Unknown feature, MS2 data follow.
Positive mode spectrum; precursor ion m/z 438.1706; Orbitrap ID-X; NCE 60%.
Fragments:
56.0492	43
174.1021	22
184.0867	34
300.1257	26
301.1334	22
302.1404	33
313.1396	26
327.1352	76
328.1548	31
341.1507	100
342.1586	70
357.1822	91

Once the [M+H]+ adduct is accounted for, M = 438.1706 - 1.0073 = 437.1633 Da.
Got 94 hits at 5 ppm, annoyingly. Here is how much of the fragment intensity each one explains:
C21H23N7O2S -0.2 ppm, 95%
C17H28FN3O7S +0.3 ppm, 88%
C14H28F4N5O2PS -1.0 ppm, 90%
C13H33ClN5O5PS +1.1 ppm, 90%
C13H27N9O4S2 +1.3 ppm, 89%
Chosen: C21H23N7O2S. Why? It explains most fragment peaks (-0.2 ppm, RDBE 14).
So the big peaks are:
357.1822 C21H21N6+, loss of H3NO2S
342.1586 C20H18N6+, loss of CH6NO2S
341.1507 C20H17N6+, loss of CH7NO2S
184.0867 C11H10N3+, loss of C10H14N4O2S
174.1021 C10H12N3+, loss of C11H12N4O2S
Which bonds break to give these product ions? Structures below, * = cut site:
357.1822 *c1cc(Nc2nccc(N(C)c3ccc4c(C)n(C)nc4c3)n2)ccc1C
184.0867 *c1ccnc(Nc2ccc(C)c(*)c2)n1
174.1021 *N(C)c1ccc2c(C)n(C)nc2c1
Identification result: Pazopanib (C21H23N7O2S) with SMILES Cc1ccc(Nc2nccc(N(C)c3ccc4c(C)n(C)nc4c3)n2)cc1S(N)(=O)=O.
Which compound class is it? Amines
